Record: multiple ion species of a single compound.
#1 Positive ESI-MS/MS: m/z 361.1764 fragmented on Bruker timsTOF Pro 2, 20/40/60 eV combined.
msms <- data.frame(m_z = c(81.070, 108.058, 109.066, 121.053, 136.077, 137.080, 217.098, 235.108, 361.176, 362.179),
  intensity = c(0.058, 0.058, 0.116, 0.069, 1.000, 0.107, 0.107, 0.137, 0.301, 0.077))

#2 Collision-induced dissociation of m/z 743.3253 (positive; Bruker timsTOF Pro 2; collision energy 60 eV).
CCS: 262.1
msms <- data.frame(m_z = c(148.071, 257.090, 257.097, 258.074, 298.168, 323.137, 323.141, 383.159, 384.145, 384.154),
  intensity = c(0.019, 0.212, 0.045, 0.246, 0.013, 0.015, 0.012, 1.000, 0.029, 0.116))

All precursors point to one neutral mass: 360.1691 from 361.1764 as [M+H]+; 360.1680 from 743.3253 as [2M+Na]+.
formula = C19H24N2O5
fragments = from the [M+H]+ precursor, 235.108 C12H15N2O3+, 217.098 C12H13N2O2+, 136.077 C8H10NO+, 121.053 C7H7NO+, 109.066 C7H9O+
smiles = COc1ccc(N2CC(C(=O)NC3(CC(=O)O)CCCC3)CC2=O)cc1
